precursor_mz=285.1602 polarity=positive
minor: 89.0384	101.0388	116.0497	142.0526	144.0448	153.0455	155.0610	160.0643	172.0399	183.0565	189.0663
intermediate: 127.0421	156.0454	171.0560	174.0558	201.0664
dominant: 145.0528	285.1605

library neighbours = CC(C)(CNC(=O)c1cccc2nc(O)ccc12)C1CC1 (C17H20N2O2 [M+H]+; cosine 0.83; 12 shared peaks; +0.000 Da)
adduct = [M+H]+
neutral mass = 284.1525
candidate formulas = C17H20N2O2 (+1.6 ppm), C12H23F3N2S (-1.7 ppm), C7H21FN8OS (-4.9 ppm), C9H25ClN6S (-7.3 ppm); 23 CHNOPSFCl formulas within 10 ppm
formula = C17H20N2O2
precursor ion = C17H21N2O2+
fragments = 201.0664 C11H9N2O2+; 183.0565 C11H7N2O+; 174.0558 C10H8NO2+; 172.0399 C10H6NO2+; 171.0560 C10H7N2O+; 156.0454 C10H6NO+; 145.0528 C9H7NO+; 127.0421 C9H5N+
rdbe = 9
smiles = N(CC(C)(C)C1CC1)C(=O)c1cccc2cc(O)ncc12
name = N-(2-cyclopropyl-2-methylpropyl)-3-hydroxyisoquinoline-8-carboxamide
instrument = Bruker timsTOF Pro 2
collision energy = 20/40/60 eV combined
ccs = 174.9
